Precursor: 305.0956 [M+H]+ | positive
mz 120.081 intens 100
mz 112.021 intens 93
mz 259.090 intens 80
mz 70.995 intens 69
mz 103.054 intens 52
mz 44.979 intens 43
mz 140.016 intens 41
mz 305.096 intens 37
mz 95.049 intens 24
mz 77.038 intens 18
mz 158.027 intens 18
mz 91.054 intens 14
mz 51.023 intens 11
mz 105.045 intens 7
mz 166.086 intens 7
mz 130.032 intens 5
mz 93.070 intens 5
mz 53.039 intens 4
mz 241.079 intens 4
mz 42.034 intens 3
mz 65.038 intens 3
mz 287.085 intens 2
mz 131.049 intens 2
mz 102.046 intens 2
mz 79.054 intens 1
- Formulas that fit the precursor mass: C9H15F3N2O6 (+0.3 ppm), C15H16N2O3S (+0.5 ppm), C13H18FO5P (+2.4 ppm); 31 CHNOPSFCl formulas within 5 ppm
- Formula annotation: C15H16N2O3S
- Assign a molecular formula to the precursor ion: C15H17N2O3S+
- Neutral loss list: CH2O2 (formic acid (or H2O + CO)) to 259.090
- List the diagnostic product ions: 120.081 = phenylalanine immonium; 91.054 = benzyl/tropylium; 77.038 = phenyl
- Class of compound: Organic acids and derivatives > Carboxylic acids and derivatives > Amino acids, peptides, and analogues
- Structure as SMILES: Cc1nc(CC(=O)NC(Cc2ccccc2)C(=O)O)cs1
- State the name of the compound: EiM08-15093
- Which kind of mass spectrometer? Orbitrap ID-X, MSn scans merged into one pseudo-MS2
- Which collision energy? stepped or merged NCE 20/30/40/60
